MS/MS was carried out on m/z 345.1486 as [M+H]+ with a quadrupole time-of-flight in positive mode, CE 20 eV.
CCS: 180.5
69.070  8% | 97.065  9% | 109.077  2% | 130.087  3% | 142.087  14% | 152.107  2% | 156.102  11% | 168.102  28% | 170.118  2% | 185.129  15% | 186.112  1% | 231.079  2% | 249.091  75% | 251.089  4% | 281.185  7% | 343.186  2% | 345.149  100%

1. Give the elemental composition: C15H24N2O5S
2. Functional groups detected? carboxylic acid; amide; sulfonamide; pyrrolidine
3. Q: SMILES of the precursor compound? CC1CN(S(=O)(=O)C2CN(C(=O)C3CCCC3)C2)CC1C(=O)O
4. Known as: rac-(3R,4R)-1-[(1-cyclopentanecarbonylazetidin-3-yl)sulfonyl]-4-methylpyrrolidine-3-carboxylic acid
